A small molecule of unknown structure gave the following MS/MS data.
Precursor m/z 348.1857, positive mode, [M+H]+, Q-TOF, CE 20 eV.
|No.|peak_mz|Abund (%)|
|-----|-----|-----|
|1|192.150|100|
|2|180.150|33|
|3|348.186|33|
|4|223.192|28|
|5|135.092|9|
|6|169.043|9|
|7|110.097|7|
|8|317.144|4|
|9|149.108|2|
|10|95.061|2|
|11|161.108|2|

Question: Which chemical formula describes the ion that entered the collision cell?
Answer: C17H26N5OS+
Question: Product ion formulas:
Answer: 223.192 C12H23N4+; 192.150 C11H18N3+; 180.150 C10H18N3+
Question: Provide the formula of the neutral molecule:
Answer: C17H25N5OS
Question: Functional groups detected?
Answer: tertiary amine, urea, piperidine, thiophene, pyrazole
Question: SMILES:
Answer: C1(CN(C)C(=O)Nc2ccsc2)CCCN(C)C1c1cnn(C)c1
Question: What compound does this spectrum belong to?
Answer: 1-methyl-1-{[(2R,3S)-1-methyl-2-(1-methyl-1H-pyrazol-4-yl)piperidin-3-yl]methyl}-3-(thiophen-3-yl)urea
